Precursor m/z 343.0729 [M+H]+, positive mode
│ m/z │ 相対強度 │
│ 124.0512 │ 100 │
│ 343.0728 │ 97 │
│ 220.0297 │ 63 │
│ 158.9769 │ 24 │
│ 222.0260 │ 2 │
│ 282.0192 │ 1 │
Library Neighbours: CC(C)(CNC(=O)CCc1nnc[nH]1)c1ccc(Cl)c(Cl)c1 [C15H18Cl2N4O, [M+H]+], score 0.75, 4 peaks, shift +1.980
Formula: C14H16Cl2N4O2
Precursor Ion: C14H17Cl2N4O2+
Smiles: Cn1cc(NC(=O)N(CCO)Cc2ccc(Cl)c(Cl)c2)cn1
Instrument: Bruker timsTOF Pro 2
Collision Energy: 20 eV
Ccs: 186.1
